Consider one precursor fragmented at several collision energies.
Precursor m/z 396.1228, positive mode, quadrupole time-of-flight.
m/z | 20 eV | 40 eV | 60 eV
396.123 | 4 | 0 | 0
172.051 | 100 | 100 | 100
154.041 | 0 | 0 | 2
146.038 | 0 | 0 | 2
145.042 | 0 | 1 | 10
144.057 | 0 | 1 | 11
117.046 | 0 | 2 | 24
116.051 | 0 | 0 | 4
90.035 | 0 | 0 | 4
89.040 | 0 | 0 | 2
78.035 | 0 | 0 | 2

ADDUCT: [M+H]+
FRAGMENTS: 144.057 C8H6N3+, 117.046 C7H5N2+
FORMULA: C20H18ClN5O2
SMILES: CN(C(=O)c1cccnc1-n1cccn1)C1CCN(c2ccccc2Cl)C1=O
NAME: N-[1-(2-chlorophenyl)-2-oxopyrrolidin-3-yl]-N-methyl-2-(1H-pyrazol-1-yl)pyridine-3-carboxamide
